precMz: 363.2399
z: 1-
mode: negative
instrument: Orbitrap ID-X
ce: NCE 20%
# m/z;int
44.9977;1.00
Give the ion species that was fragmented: [M+HCOO]-
Candidate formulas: C18H38S2 (+0.6 ppm), C18H30N4O (-0.8 ppm), C17H34O5 (+3.4 ppm), C11H27FN10 (+4.0 ppm); 5 CHNOPSFCl formulas within 5 ppm
Which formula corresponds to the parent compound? C18H30N4O
Give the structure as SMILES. CC1CC(C)CN(C(C)(C)CNC(=O)NCc2cccnc2)C1
